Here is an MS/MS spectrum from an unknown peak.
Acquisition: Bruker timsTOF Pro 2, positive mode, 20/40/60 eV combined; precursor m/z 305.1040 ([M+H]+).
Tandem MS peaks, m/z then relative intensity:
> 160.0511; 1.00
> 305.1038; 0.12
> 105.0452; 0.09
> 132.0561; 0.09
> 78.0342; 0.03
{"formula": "C17H12N4O2", "smiles": "Cc1ccn2ncc(C(=O)Oc3cnc4ccccc4c3)c2n1"}
